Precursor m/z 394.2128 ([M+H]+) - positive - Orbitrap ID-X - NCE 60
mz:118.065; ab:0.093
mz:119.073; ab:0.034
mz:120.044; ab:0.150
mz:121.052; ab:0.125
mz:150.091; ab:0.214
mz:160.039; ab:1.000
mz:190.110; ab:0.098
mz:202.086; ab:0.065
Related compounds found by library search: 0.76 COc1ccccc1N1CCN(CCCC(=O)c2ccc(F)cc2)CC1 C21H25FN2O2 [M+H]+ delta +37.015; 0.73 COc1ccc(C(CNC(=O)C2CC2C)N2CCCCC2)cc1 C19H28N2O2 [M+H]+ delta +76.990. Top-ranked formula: C23H27N3O3. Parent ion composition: C23H28N3O3+. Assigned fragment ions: 160.039 C9H6NO2+; 150.091 C9H12NO+; 120.044 C7H6NO+. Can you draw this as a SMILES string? COc1ccccc1N1CCN(CCCCN2C(=O)c3ccccc3C2=O)CC1.
